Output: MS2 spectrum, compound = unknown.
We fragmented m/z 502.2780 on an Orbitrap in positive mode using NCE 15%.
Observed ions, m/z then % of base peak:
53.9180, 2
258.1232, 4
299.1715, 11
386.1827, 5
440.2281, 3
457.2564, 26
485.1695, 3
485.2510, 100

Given [M+NH4]+, one obtains M = 502.2780 - 18.0338 = 484.2442 Da.
Accurate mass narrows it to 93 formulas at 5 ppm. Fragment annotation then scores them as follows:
C23H38FN4O2PS +1.0 ppm, 97%
C15H34FN10O5P +1.3 ppm, 97%
C24H32N6O5 +1.6 ppm, 97%
C13H36F3N10O2PS +1.8 ppm, 97%
Tied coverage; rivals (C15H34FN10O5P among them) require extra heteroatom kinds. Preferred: C24H32N6O5, +1.6 ppm, RDBE 12.
Consistent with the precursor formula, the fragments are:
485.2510 C24H33N6O5+, loss of ammonia from the adduct (H3N)
457.2564 C23H33N6O4+, loss of formamide (or NH3 + CO) (CH3NO)
The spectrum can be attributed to 9-(1H-indol-3-ylmethyl)-6,12-dimethyl-3-propan-2-yl-1,4,7,10,13-pentazacyclopentadecane-2,5,8,11,14-pentone, C24H32N6O5, CC1NC(=O)CNC(=O)C(C(C)C)NC(=O)C(C)NC(=O)C(Cc2c[nH]c3ccccc23)NC1=O.
